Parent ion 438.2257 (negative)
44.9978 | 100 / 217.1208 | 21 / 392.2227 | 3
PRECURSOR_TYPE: [M+HCOO]-. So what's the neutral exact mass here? 393.2277. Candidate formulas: C21H27N7O (-0.5 ppm), C19H36ClNO5 (-1.8 ppm), C15H32ClF4N5 (-1.9 ppm), C23H36ClNS (+4.6 ppm); 22 CHNOPSFCl formulas within 5 ppm. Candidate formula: C21H27N7O. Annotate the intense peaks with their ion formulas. 217.1208 C10H13N6-. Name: N-[1-(3,5-dimethylphenyl)ethyl]-4-{1-methyl-1H-pyrazolo[3,4-d]pyrimidin-4-yl}piperazine-1-carboxamide. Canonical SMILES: C1CN(c2ncnc3c2cnn3C)CCN1C(=O)NC(C)c1cc(C)cc(C)c1. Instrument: Orbitrap ID-X. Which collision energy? NCE 20%.
